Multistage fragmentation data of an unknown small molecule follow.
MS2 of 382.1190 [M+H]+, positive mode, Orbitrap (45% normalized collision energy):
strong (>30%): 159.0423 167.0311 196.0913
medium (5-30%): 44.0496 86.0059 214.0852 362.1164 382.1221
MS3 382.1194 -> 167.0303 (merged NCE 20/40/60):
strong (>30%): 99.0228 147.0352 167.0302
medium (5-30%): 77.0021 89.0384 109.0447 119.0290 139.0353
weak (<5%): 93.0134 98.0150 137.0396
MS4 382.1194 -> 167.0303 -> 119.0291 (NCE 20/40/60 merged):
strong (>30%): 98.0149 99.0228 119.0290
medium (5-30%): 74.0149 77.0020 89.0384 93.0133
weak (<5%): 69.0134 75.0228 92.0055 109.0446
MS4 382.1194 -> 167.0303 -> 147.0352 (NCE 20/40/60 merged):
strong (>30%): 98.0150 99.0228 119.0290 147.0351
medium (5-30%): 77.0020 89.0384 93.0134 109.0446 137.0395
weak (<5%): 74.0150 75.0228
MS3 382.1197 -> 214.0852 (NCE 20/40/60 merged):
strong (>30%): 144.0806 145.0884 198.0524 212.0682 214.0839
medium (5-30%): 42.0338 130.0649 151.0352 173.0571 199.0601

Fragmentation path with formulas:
C18H19F3N3OS+ -(C9H14FN3S)-> C9H5F2O+ -(CHFO)-> C8H4F+
C18H19F3N3OS+ -(C7H8N2OS)-> C11H11F3N+
Candidate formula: C18H18F3N3OS
Enter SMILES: O=C(Cc1ccc(C(F)(F)F)cc1)N1CC2CN(c3nccs3)CC2C1
